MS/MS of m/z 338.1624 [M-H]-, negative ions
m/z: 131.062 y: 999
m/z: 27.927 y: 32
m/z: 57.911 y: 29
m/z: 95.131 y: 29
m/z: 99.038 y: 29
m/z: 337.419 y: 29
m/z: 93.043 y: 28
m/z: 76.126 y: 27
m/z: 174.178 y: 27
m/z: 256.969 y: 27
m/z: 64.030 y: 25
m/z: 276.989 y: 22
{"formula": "C18H21N5O2", "fragments": "131.062 C8H7N2-", "name": "N-[(2R,3S)-2-(1,5-dimethyl-1H-pyrazol-4-yl)oxolan-3-yl]-2-(1H-indazol-6-yl)acetamide", "smiles": "Cc1c(C2OCCC2NC(=O)Cc2ccc3cn[nH]c3c2)cnn1C", "instrument": "Bruker timsTOF Pro 2", "collision_energy": "40 eV", "ccs": "184.8"}
